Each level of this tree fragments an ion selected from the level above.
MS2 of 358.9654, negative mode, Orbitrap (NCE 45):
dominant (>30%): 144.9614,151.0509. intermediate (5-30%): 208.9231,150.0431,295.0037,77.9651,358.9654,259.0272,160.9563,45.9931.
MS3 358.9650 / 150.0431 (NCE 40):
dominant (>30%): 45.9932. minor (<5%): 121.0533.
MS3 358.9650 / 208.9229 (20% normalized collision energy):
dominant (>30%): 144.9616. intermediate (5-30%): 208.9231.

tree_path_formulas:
C13H9Cl2N2O4S-, minus C6H3Cl2O2S gives C7H6N2O2-
C13H9Cl2N2O4S-, minus C7H6N2O2 gives C6H3Cl2O2S-
Question: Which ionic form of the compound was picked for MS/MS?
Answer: [M-H]-
Question: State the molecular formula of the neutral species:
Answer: C13H10Cl2N2O4S
Question: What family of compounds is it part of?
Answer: Sulfanilides
Question: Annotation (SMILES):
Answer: Cc1cc([N+](=O)[O-])ccc1NS(=O)(=O)c1cc(Cl)ccc1Cl
